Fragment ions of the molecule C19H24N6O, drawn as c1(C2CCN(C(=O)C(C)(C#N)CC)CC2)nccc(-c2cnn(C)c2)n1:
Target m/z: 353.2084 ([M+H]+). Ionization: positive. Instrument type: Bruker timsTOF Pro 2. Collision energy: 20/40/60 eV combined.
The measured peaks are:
pk 187.099 27 [C10H11N4+]
pk 198.091 10
pk 199.098 11 [C11H11N4+]
pk 211.099 9 [C12H11N4+]
pk 212.106 10
pk 227.130 32 [C13H15N4+]
pk 270.135 14 [C14H16N5O+]
pk 353.209 100 [C19H25N6O+]
CCS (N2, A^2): 184.1
